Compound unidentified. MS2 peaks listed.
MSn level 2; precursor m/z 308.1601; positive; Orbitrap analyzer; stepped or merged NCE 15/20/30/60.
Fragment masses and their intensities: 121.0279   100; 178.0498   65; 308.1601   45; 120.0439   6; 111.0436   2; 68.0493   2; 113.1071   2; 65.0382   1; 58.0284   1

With [M+H]+ as the ion type, we get M = 308.1601 - 1.0073 = 307.1528.
Filtering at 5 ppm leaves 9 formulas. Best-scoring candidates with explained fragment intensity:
C13H23F2N3OS -0.5 ppm, 40%
C15H21N3O4 -1.2 ppm, 100%
C10H22ClN7O2 +1.5 ppm, 41%
C9H22N7O3P +2.1 ppm, 4%
C12H22FN3O5 -5.0 ppm, 4%
Record: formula C15H21N3O4; mass accuracy -1.2 ppm; RDBE 7; chosen by fragment support.
Explaining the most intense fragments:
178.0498 C9H8NO3+, loss of C6H14N2O
121.0279 C7H5O2+, loss of C8H17N3O2
120.0439 C7H6NO+, loss of C8H16N2O3
Structural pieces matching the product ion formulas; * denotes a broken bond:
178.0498 *C(=O)c1ccc(OCC(N)=O)cc1
121.0279 *Oc1ccc(C(*)=O)cc1
Record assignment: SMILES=CN(C)C1CN(C(=O)c2ccc(OCC(N)=O)cc2)CC1O; formula=C15H21N3O4
Isomeric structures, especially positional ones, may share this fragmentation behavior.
